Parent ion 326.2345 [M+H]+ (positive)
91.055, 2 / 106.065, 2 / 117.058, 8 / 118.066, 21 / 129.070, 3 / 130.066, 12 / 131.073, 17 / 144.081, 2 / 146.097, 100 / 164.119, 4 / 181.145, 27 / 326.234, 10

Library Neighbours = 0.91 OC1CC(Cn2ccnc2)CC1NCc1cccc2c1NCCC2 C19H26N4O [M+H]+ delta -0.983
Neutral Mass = 325.2266
Candidate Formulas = C16H28FN5O (-1.7 ppm), C19H27N5 (+1.8 ppm), C18H31NO4 (+5.9 ppm); 13 CHNOPSFCl formulas within 10 ppm
Formula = C19H27N5
Fragments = 181.145 C9H17N4+, 146.097 C10H12N+, 131.073 C9H9N+, 130.066 C9H8N+, 118.066 C8H8N+
Diagnostic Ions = 91.055 = benzyl/tropylium
Groups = secondary amine; aniline nitrogen; benzene ring
Smiles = CC(C)c1nnc2n1CC(NC1CCCNc3ccccc31)CC2
Name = N-[3-(propan-2-yl)-5H,6H,7H,8H-[1,2,4]triazolo[4,3-a]pyridin-6-yl]-2,3,4,5-tetrahydro-1H-1-benzazepin-5-amine
Instrument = Bruker timsTOF Pro 2
Collision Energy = 20/40/60 eV combined
Ccs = 178.2
